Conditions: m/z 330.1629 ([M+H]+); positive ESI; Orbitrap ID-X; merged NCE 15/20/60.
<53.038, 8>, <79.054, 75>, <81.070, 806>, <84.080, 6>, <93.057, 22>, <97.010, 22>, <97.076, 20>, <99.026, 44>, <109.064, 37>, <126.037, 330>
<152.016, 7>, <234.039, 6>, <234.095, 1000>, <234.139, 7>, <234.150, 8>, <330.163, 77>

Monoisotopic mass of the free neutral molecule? 329.1562. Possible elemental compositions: C10H27N5O3S2 (+0.3 ppm), C18H23N3OS (-1.7 ppm), C12H26Cl2FN5 (+2.1 ppm), C20H24ClNO (+3.0 ppm), C19H24NO2P (+3.5 ppm); 19 CHNOPSFCl formulas within 5 ppm. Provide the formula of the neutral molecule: C18H23N3OS. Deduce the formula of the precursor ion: C18H24N3OS+. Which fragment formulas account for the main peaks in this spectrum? 234.095 C13H16NOS+, 126.037 C6H8NS+, 99.026 C5H7S+, 81.070 C6H9+, 79.054 C6H7+. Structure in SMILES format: c1ccsc1C(CNC(=O)C1CC=CCC1)n1nc(C)cc1C.
